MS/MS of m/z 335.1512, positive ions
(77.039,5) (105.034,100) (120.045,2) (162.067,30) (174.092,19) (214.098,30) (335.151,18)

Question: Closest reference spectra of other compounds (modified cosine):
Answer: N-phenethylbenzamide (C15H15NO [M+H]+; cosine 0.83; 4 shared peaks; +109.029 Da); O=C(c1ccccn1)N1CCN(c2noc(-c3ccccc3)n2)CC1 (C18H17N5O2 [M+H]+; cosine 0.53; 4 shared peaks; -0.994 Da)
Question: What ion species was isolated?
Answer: [M+H]+
Question: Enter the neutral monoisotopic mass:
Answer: 334.1430
Question: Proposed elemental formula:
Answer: C19H18N4O2
Question: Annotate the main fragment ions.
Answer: 214.098 C12H12N3O+, 174.092 C11H12NO+, 162.067 C8H8N3O+, 105.034 C7H5O+, 77.039 C6H5+
Question: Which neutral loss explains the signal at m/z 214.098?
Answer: C7H7NO
Question: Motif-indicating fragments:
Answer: 105.034 = benzoyl; 77.039 = phenyl
Question: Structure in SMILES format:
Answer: c1nc(C)ccc1-c1nc(C2(NC(=O)c3ccccc3)CCC2)no1
Question: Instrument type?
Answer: Bruker timsTOF Pro 2
Question: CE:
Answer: 20 eV
Question: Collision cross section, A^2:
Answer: 183.0
